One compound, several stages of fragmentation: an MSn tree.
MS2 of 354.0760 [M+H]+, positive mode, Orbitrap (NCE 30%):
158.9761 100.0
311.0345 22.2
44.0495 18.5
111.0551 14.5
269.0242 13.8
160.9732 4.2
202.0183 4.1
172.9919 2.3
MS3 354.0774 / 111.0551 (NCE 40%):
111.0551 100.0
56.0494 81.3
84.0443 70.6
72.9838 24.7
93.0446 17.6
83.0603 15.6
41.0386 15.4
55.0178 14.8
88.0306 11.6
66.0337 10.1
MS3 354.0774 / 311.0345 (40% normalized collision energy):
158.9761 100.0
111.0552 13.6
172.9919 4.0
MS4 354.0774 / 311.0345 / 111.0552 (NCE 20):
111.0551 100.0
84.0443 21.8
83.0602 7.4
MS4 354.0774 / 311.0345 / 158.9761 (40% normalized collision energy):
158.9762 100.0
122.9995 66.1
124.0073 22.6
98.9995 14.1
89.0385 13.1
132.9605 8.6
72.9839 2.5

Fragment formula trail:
C16H18Cl2N3O2+, minus C11H11Cl2NO gives C5H7N2O+
C16H18Cl2N3O2+, minus C2H5N gives C14H13Cl2N2O2+, minus C9H6Cl2O gives C5H7N2O+
C16H18Cl2N3O2+, minus C2H5N gives C14H13Cl2N2O2+, minus C7H8N2O2 gives C7H5Cl2+
formula: C16H17Cl2N3O2
smiles: CC(N)CC(=O)Nc1ccc(=O)n(Cc2ccc(Cl)c(Cl)c2)c1
